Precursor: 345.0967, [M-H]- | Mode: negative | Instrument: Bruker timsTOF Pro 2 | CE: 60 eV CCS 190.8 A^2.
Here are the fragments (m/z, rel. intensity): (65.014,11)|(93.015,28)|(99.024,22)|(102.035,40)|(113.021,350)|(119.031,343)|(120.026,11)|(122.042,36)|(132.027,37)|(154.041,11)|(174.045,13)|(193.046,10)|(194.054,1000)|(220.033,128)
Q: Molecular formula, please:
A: C17H13F3N4O
Q: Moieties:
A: amide; benzene ring; pyridine; pyrazole; aryl fluoride
Q: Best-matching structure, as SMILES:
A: O=C(CCc1cncc(F)c1)Nc1cc(-c2cccc(F)c2F)n[nH]1
